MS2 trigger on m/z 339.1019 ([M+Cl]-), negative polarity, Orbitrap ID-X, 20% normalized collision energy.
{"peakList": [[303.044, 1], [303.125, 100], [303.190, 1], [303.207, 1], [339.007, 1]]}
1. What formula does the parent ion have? C18H16ClN4O-
2. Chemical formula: C18H16N4O
3. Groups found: amide; benzene ring; pyridine; pyrimidine
4. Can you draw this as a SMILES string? O=C(CCc1ccccc1)Nc1cnc(-c2cccnc2)nc1
5. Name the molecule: 3-PHENYL-N-[2-(PYRIDIN-3-YL)PYRIMIDIN-5-YL]PROPANAMIDE
